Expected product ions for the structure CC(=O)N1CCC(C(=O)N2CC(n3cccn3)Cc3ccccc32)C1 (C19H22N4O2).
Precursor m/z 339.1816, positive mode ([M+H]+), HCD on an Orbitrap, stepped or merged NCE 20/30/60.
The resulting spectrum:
m_z = [55.0543, 70.0652, 98.0601, 132.0810, 140.0706, 200.1183, 271.1444, 339.1814];
h = [7, 35, 100, 73, 10, 49, 21, 42];
